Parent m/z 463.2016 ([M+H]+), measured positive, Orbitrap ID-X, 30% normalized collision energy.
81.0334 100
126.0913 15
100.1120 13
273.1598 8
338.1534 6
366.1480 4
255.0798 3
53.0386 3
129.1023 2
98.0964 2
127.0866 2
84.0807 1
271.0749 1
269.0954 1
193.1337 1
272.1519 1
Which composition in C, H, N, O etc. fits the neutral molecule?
C22H30N4O5S
Identify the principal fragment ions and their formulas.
366.1480 C17H24N3O4S+; 338.1534 C16H24N3O3S+; 126.0913 C7H12NO+; 100.1120 C6H14N+; 81.0334 C5H5O+
Putative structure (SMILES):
O=C(NCc1ccco1)C1CCCN(S(=O)(=O)c2c[nH]c(C(=O)N3CCCCCC3)c2)C1
Putative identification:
1-{[5-(AZEPANE-1-CARBONYL)-1H-PYRROL-3-YL]SULFONYL}-N-[(FURAN-2-YL)METHYL]PIPERIDINE-3-CARBOXAMIDE
